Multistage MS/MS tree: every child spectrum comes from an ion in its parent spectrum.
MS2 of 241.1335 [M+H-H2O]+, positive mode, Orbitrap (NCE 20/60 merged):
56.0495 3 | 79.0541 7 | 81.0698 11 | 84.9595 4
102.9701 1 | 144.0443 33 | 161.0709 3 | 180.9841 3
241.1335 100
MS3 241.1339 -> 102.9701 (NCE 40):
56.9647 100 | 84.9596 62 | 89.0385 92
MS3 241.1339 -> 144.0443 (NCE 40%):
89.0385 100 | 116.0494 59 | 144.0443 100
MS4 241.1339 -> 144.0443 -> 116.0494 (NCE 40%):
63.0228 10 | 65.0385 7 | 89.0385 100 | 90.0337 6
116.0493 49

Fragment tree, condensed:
C15H17N2O+ -(C6H11N)-> C9H6NO+ -(CO)-> C8H6N+
1. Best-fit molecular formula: C15H18N2O2
2. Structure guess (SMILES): NCC1CCCC1NC(=O)c1cc2ccccc2o1
